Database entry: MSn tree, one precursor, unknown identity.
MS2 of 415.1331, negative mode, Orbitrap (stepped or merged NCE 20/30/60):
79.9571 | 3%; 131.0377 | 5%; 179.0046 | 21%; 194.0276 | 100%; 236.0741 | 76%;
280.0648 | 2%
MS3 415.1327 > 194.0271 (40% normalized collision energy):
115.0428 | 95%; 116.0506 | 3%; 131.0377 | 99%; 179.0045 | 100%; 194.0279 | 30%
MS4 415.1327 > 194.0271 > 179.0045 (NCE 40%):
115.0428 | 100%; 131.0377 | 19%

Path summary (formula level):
C21H23N2O5S- -(C12H15NO3)-> C9H8NO2S- -(CH3)-> C8H5NO2S-
1. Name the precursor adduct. [M-H]-
2. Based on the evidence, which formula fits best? C21H24N2O5S
3. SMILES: CCCn1cc(S(=O)(=O)CC(=O)Nc2ccc(OC)cc2OC)c2ccccc21
